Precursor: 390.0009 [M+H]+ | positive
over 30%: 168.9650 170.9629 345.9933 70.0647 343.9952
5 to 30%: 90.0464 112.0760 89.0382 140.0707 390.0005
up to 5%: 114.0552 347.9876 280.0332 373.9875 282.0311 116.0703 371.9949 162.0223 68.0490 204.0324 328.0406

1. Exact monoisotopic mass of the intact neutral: 388.9933
2. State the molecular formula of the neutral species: C14H16BrNO5S
3. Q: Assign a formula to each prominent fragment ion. 343.9952 C13H15BrNO3S+, 168.9650 C7H6Br+, 140.0707 C7H10NO2+, 114.0552 C5H8NO2+, 112.0760 C6H10NO+, 90.0464 C7H6+, 89.0382 C7H5+, 70.0647 C4H8N+
4. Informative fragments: 70.0647 = pyrrolinium (proline/pyrrolidine immonium)
5. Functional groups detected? carboxylic acid; amide; sulfone; benzene ring; pyrrolidine; aryl bromide
6. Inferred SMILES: O=C(O)C1CCCN1C(=O)CS(=O)(=O)Cc1cccc(Br)c1
7. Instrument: Bruker timsTOF Pro 2
8. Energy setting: stepped 20/40/60 eV
9. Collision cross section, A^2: 169.2
